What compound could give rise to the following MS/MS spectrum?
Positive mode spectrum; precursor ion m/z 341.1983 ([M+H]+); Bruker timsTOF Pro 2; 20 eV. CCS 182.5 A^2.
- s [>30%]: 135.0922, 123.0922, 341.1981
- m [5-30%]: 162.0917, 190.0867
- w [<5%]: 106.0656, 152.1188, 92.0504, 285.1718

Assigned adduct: [M+H]+. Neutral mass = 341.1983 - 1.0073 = 340.1910 Da.
Within 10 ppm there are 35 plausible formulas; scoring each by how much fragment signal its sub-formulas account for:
C16H25FN4O3 -0.1 ppm, 99%
C19H24N4O2 +3.2 ppm, 99%
C16H28N4O2S -6.7 ppm, 99%
Coverage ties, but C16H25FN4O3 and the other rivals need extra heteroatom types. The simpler C19H24N4O2 is right (+3.2 ppm; RDBE 10).
Taking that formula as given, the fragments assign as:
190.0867 C11H12NO2+, loss of C8H13N3
162.0917 C10H12NO+, loss of C9H13N3O
135.0922 C8H11N2+, loss of C11H14N2O2
123.0922 C7H11N2+, loss of C12H14N2O2
106.0656 C7H8N+, loss of C12H17N3O2
Substructures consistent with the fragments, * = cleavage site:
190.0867 *C(=O)C(NC(=O)CC)c1ccccc1
162.0917 *C(NC(=O)CC)c1ccccc1
135.0922 *Cc1cccnc1N(C)C
123.0922 *c1cccnc1N(C)C
Taken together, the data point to c1cccc(C(NC(=O)CC)C(=O)NCc2cccnc2N(C)C)c1 (C19H24N4O2).
